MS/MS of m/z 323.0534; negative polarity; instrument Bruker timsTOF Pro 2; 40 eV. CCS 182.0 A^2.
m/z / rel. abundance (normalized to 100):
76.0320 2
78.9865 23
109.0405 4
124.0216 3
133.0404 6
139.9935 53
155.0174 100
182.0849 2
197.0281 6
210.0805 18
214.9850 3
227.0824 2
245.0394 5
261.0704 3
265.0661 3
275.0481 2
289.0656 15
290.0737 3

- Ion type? [M-H]-
- Uncharged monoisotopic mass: 324.0602
- Ion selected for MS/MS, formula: C14H15N2O3S2-
- Assigned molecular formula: C14H16N2O3S2
- Degree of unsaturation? 8
- Structure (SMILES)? N(C(=O)c1ccc(S(C)(=O)=O)cc1)C(C)c1csc(C)n1
